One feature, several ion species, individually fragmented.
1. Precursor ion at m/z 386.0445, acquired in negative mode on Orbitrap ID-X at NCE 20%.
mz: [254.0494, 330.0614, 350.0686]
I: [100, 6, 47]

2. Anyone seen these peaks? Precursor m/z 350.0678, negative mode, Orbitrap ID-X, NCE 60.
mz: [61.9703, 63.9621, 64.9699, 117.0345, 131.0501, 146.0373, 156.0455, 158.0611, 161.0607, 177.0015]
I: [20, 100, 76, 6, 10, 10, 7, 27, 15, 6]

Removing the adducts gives 351.0751 from 386.0445 as [M+Cl]-, 351.0751 from 350.0678 as [M-H]-.
FORMULA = C14H16F3NO4S
FRAGMENTS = from the [M-H]- precursor, 161.0607 C10H9O2-, 158.0611 C10H8NO-, 64.9699 HO2S-, 63.9621 O2S-, 61.9703 NOS-
SMILES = COC(CNS(=O)(=O)CCC(F)(F)F)c1cc2ccccc2o1
